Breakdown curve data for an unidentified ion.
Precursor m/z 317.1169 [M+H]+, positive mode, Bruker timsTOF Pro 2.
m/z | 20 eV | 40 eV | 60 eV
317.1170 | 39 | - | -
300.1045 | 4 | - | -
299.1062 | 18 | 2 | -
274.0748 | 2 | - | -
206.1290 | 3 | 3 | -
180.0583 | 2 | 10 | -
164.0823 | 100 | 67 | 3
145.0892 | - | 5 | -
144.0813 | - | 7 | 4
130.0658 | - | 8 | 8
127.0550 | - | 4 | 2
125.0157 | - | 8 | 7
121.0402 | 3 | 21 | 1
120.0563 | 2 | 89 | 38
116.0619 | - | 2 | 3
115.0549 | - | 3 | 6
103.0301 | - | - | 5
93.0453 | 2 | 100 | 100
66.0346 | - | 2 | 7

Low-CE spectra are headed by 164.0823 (C8H10N3O+); high-CE spectra are headed by 93.0453 (C5H5N2+).
1. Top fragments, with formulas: 299.1062 C16H16ClN4+; 180.0583 C10H11ClN+; 164.0823 C8H10N3O+; 121.0402 C6H5N2O+; 120.0563 C6H6N3+; 93.0453 C5H5N2+
2. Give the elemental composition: C16H17ClN4O
3. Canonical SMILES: Nc1cccc(C(=O)N2CCNCC2c2ccccc2Cl)n1
